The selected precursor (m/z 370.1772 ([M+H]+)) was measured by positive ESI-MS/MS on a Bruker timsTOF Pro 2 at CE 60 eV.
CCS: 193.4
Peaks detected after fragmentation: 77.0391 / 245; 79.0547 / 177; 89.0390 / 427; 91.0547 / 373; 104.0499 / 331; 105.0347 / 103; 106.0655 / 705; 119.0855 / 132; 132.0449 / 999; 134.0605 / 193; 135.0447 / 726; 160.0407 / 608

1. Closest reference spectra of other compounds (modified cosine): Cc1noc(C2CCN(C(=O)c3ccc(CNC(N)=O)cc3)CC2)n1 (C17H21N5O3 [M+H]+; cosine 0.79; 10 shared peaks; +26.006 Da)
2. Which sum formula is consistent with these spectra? C20H23N3O4
3. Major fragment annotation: 160.0407 C9H6NO2+; 132.0449 C8H6NO+; 106.0655 C7H8N+; 91.0547 C7H7+; 89.0390 C7H5+
4. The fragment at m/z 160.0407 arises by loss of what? C11H18N2O2
5. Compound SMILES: CC(C)(CNC(=O)c1ccc(CNC(N)=O)cc1)c1ccc2c(c1)OCO2
6. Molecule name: N-[2-(1,3-dioxaindan-5-yl)-2-methylpropyl]-4-[(carbamoylamino)methyl]benzamide
